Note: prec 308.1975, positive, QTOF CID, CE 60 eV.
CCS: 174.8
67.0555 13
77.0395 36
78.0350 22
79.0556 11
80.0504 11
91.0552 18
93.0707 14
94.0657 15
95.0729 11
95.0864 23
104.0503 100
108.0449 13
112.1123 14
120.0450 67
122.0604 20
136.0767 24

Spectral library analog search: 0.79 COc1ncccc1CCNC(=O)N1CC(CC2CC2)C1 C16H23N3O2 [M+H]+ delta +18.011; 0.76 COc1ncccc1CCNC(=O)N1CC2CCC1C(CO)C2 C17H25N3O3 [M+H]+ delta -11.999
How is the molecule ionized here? [M+H]+
Which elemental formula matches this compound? C16H25N3O3
What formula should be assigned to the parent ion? C16H26N3O3+
Tentative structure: COc1ncccc1CCNC(=O)N1CC(C)C(C)(CO)C1
